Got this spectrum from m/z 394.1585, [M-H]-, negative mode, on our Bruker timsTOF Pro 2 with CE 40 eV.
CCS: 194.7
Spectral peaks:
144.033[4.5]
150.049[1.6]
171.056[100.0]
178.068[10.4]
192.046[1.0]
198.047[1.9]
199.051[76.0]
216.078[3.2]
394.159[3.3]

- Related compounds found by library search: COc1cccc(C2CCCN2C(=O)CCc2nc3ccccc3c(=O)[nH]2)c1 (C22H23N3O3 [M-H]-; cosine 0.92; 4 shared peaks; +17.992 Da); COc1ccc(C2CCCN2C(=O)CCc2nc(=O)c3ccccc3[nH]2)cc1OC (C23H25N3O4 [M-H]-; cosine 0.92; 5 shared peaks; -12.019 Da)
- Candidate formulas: C22H22FN3O3 (+3.2 ppm), C11H22FN9O6 (-4.9 ppm), C16H23FN7O2P (+5.8 ppm), C17H22F5N3O2 (+6.5 ppm), C14H29F4N3OS2 (-7.7 ppm); 100 CHNOPSFCl formulas within 10 ppm
- Chemical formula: C22H22FN3O3
- Determine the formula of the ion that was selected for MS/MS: C22H21FN3O3-
- Going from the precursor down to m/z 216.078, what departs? C11H11FO
- Translate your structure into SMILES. COc1ccc(C2CCCN2C(=O)CCc2nc3ccccc3c(=O)[nH]2)cc1F
